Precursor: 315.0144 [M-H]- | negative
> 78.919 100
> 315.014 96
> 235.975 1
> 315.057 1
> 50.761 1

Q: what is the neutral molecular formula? C15H13BrN2O
Identify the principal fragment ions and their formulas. 78.919 Br-
In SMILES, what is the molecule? O=C(Nc1cc2c(cc1Br)CCC2)c1ccncc1
Instrument: Bruker timsTOF Pro 2
Energy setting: stepped 20/40/60 eV
CCS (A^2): 166.2
